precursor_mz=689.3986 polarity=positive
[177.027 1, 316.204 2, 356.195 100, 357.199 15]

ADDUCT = [2M+Na]+
NEUTRAL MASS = 333.2052
FORMULA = C18H27N3O3
FRAGMENTS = 356.195 C18H27N3NaO3+
SMILES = COc1cnc(C(=O)N2CCCCC2C2CC(C)CCC2O)nc1
INSTRUMENT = Bruker timsTOF Pro 2
COLLISION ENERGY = 60 eV
CCS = 266.1
